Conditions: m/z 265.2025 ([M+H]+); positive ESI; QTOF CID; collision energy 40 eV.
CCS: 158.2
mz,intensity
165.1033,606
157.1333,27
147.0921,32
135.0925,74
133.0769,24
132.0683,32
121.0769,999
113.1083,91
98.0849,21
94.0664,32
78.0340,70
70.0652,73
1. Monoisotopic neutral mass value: 264.1950
2. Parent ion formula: C14H25N4O+
3. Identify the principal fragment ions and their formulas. 165.1033 C9H13N2O+; 135.0925 C8H11N2+; 132.0683 C8H8N2+; 121.0769 C7H9N2+; 113.1083 C6H13N2+; 94.0664 C6H8N+; 78.0340 C5H4N+; 70.0652 C4H8N+
4. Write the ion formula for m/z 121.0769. C7H9N2+
5. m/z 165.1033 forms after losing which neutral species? C5H12N2
6. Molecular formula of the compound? C14H24N4O
7. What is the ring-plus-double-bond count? 5
8. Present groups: alcohol, tertiary amine, pyridine, piperazine
9. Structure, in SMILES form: CN1CCN(CC(O)CN(C)c2ccccn2)CC1
10. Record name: 1-[methyl(pyridin-2-yl)amino]-3-(4-methylpiperazin-1-yl)propan-2-ol
